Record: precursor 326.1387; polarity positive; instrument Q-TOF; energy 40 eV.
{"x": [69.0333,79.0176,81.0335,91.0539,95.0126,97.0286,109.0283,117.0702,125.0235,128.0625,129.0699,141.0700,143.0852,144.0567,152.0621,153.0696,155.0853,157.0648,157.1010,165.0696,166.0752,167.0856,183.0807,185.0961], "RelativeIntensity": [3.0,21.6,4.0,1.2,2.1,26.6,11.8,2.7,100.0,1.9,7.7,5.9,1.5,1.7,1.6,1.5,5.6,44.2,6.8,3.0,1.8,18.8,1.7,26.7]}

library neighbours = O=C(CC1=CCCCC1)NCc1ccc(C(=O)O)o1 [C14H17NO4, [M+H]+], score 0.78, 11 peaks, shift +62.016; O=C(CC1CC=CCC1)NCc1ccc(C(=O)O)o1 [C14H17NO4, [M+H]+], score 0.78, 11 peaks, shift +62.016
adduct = [M+H]+
formula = C19H19NO4
fragments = 185.0961 C13H13O+, 157.0648 C11H9O+, 125.0235 C6H5O3+
smiles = O=C(O)c1ccc(CNC(=O)C2CC23CCCc2ccccc23)o1
